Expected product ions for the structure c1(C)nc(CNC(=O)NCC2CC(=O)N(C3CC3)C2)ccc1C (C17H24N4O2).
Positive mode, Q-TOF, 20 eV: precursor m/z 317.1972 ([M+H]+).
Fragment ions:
120.0814 13 C8H10N+
137.1081 70 C8H13N2+
163.0875 100 C9H11N2O+
317.1985 73 C17H25N4O2+
